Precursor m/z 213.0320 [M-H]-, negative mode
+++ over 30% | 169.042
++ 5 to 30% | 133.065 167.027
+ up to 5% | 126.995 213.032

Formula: C10H11ClO3
Neutral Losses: CO2 (carbon dioxide) to 169.042, CH2O2 (formic acid (or H2O + CO)) to 167.027
Smiles: CCC(O)(C(=O)O)c1cccc(Cl)c1
Instrument: Orbitrap ID-X
Collision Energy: NCE 20%
